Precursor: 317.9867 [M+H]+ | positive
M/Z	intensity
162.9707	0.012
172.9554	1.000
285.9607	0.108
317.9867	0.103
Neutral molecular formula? C11H9Cl2N3O2S. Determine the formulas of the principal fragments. 285.9607 C10H6Cl2N3OS+, 172.9554 C7H3Cl2O+. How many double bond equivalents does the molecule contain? 8. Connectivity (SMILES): COCc1nnc(NC(=O)c2c(Cl)cccc2Cl)s1. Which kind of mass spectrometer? Orbitrap ID-X. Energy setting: stepped or merged NCE 20/30/60.
